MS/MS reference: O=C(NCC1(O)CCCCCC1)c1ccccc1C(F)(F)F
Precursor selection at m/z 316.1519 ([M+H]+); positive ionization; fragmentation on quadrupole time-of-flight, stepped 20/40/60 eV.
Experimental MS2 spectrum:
>30% at m/z 145.0257 [C7H4F3+],173.0203,298.1413 [C16H19F3NO+].
5-30% at m/z 67.0542 [C5H7+],109.1010 [C8H13+],130.0292 [C8H4NO+],170.0418,190.0449.
<5% at m/z 190.0500.
